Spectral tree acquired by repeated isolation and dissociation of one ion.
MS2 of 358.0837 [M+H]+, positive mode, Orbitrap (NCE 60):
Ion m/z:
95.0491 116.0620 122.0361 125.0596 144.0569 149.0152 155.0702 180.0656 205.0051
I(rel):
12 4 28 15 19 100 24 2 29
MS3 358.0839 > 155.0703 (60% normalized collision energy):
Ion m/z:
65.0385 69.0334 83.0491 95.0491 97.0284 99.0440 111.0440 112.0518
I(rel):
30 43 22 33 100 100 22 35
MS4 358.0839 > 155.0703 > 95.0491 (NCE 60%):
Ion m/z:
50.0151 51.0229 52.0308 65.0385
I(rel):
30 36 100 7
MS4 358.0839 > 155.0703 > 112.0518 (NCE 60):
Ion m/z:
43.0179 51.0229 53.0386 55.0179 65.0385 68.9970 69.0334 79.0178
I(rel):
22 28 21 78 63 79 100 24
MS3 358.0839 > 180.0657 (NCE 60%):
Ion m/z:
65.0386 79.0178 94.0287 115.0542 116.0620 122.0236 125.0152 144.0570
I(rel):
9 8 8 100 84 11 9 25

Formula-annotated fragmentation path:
C19H17ClNO4+ -(C10H7ClO)-> C9H10NO3+
{"formula": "C19H16ClNO4", "smiles": "COc1cc(NC(=O)c2ccc(-c3ccc(Cl)cc3)o2)cc(OC)c1"}
